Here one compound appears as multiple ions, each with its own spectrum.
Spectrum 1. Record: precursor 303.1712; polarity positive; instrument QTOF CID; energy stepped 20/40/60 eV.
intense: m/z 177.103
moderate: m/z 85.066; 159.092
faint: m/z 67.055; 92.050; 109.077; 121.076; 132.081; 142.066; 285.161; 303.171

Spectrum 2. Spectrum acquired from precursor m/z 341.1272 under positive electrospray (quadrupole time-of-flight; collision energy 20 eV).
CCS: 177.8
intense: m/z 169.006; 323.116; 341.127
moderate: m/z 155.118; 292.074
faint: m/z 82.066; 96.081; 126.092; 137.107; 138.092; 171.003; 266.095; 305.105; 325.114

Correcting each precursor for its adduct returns 302.1639 from 303.1712 as [M+H]+, 302.1640 from 341.1272 as [M+K]+.
Give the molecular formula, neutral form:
C17H22N2O3
What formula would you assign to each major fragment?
from the [M+K]+ precursor, 323.116 C17H20KN2O2+; 292.074 C16H15KNO2+; 169.006 C9H6KO+; 96.081 C6H10N+
Top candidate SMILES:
O=C(CC1CCCCO1)Nc1ccccc1N1CCCC1=O
Name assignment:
2-(oxan-2-yl)-N-[2-(2-oxopyrrolidin-1-yl)phenyl]acetamide
